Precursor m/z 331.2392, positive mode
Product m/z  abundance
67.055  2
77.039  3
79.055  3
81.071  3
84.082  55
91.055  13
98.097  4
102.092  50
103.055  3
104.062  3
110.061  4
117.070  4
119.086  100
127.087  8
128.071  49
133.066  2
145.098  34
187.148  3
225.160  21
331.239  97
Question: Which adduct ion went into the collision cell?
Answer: [M+H]+
Question: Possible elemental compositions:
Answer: C20H30N2O2 (+3.6 ppm), C17H31F5 (-8.1 ppm), C25H30 (-8.6 ppm); 13 CHNOPSFCl formulas within 10 ppm
Question: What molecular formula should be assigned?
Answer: C20H30N2O2
Question: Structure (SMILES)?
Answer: Cc1ccc(C2(CNC(=O)N3CCC(O)CC3)CCCC2)c(C)c1
Question: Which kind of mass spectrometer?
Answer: Bruker timsTOF Pro 2
Question: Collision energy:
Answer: 20/40/60 eV combined
Question: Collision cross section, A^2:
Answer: 182.8
